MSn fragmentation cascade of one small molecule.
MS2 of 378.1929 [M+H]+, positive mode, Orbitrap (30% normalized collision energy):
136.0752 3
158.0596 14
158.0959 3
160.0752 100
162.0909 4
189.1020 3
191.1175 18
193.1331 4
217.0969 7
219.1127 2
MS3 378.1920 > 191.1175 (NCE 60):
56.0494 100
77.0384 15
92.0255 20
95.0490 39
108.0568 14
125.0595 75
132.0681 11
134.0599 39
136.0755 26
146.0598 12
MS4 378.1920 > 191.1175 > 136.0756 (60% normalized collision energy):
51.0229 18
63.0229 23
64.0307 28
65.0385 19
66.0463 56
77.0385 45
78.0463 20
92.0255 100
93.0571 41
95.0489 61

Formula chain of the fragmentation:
C21H24N5O2+ -(C10H9N3O)-> C11H15N2O+ -(C3H5N)-> C8H10NO+
1. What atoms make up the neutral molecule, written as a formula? C21H23N5O2
2. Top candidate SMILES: COc1cccc(N2CCN(C(=O)c3cn(-c4ccc(C)cc4)nn3)CC2)c1
